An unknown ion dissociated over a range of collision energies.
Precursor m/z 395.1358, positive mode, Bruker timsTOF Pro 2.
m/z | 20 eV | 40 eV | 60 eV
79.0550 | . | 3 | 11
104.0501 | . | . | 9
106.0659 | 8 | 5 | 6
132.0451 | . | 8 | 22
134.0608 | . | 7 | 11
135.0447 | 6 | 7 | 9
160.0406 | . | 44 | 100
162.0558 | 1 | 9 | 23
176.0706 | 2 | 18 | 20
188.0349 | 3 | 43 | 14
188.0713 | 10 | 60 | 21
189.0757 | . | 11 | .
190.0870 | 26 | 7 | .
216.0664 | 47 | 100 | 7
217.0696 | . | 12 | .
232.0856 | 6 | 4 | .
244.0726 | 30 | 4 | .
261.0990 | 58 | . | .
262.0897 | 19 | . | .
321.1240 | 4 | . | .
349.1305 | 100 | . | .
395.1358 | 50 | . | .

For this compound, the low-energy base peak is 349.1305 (C19H17N4O3+) and the high-energy base peak is 160.0406 (C9H6NO2+).
{"adduct": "[M+H]+", "formula": "C20H18N4O5", "smiles": "Cc1c(C(=O)NC(C(=O)O)c2ccccc2)nnn1-c1ccc2c(c1)OCCO2"}
